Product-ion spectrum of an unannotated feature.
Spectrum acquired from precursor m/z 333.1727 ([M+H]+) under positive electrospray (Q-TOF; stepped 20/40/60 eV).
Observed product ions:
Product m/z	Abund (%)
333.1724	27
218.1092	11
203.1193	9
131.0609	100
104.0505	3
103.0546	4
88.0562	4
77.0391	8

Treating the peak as [M+H]+ leaves a neutral of 333.1727 - 1.0073 = 332.1654 Da.
Formula: C17H21FN4O2, +1.7 ppm, RDBE 9 (one of 42 candidates at 10 ppm).
Annotated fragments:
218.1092 C12H13FN3+, loss of C5H9NO2
203.1193 C9H16FN2O2+, loss of C8H6N2
131.0609 C8H7N2+, loss of C9H15FN2O2
104.0505 C4H7FNO+, loss of C13H15N3O
88.0562 C4H7FN+, loss of C13H15N3O2
77.0391 C6H5+, loss of C11H17FN4O2; phenyl
What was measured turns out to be O=C(C1CC(F)CN1Cc1ccc2cn[nH]c2c1)N1CCOCC1, i.e. C17H21FN4O2.
